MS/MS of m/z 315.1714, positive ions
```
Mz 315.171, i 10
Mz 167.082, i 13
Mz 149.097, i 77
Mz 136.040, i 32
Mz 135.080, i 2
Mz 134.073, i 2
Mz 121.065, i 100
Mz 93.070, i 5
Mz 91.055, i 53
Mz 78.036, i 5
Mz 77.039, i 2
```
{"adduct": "[M+H]+", "formula": "C18H22N2O3", "diagnostic_ions": "91.055 = benzyl/tropylium; 77.039 = phenyl", "groups": "amide, methoxy, benzene ring, pyridine", "smiles": "COc1ccccc1CC(C)N(C)C(=O)c1cccnc1OC", "instrument": "Bruker timsTOF Pro 2", "collision_energy": "20/40/60 eV combined", "ccs": "165.9"}
